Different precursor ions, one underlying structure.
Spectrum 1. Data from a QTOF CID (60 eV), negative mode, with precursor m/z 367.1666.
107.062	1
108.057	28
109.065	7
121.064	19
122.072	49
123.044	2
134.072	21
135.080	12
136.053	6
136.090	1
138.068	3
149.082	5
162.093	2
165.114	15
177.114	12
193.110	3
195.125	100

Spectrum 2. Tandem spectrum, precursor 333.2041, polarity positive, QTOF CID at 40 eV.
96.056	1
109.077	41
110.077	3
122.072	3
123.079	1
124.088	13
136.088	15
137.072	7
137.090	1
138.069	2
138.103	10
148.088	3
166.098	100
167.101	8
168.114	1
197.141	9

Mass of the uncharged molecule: 332.1972 from 367.1666 as [M+Cl]-; 332.1968 from 333.2041 as [M+H]+.
Q: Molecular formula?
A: C16H24N6O2
Q: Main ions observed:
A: from the [M+Cl]- precursor, 195.125 C9H15N4O-, 165.114 C8H13N4-, 134.072 C7H8N3-, 122.072 C6H8N3-, 108.057 C5H6N3-
Q: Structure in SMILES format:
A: Cc1n[nH]c(C2CCOC2CN(C)C(=O)Cc2c(C)n[nH]c2C)n1
